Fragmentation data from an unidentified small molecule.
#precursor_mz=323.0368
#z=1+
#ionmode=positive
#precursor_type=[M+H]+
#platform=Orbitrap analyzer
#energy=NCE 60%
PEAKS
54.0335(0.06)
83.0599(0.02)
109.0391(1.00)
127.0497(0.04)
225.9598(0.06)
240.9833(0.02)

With [M+H]+ as the ion type, we get M = 323.0368 - 1.0073 = 322.0295.
50 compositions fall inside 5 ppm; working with C13H11ClN4O2S (+1.2 ppm; RDBE 10).
Subformula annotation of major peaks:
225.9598 C8H3ClN2O2S+, loss of C5H9N2
109.0391 C5H5N2O+, loss of C8H7ClN2OS
Formula C13H11ClN4O2S - structure COc1ccc(Cl)c2sc(NC(=O)c3ccnn3C)nc12.
